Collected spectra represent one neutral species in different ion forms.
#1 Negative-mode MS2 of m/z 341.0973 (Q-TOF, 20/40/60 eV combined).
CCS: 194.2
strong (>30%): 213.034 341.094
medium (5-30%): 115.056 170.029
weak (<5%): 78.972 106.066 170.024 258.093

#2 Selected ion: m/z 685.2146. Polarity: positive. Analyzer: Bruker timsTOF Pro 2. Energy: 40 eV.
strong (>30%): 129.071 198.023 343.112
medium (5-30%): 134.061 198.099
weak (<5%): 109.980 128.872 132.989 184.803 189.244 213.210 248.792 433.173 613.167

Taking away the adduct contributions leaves 342.1046 from 341.0973 as [M-H]-, 342.1037 from 685.2146 as [2M+H]+.
{"formula": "C18H18N2O3S", "fragments": "from the [M-H]- precursor, 213.034 C8H9N2O3S-; 170.029 C7H8NO2S-; 115.056 C9H7-", "smiles": "Cc1ccc(S(N)(=O)=O)c(C(=O)NC2C3Cc4ccccc4C32)c1"}
